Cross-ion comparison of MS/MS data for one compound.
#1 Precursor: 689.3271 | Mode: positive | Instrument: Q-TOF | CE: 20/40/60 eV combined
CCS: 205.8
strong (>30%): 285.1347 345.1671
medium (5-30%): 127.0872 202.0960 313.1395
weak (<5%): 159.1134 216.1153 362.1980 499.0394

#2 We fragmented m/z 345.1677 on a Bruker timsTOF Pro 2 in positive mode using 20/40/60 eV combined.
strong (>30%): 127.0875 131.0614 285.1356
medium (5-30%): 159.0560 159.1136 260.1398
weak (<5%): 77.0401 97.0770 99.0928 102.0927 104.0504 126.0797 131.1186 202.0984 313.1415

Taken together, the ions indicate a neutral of 344.1599 from 689.3271 as [2M+H]+, 344.1604 from 345.1677 as [M+H]+.
Question: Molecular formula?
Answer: C16H20N6O3
Question: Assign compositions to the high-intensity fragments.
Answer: from the [2M+H]+ precursor, 345.1671 C16H21N6O3+; 127.0872 C6H11N2O+
Question: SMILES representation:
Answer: COCCN1CCN(C(=O)Cc2ccc(-n3cnnn3)cc2)CC1=O
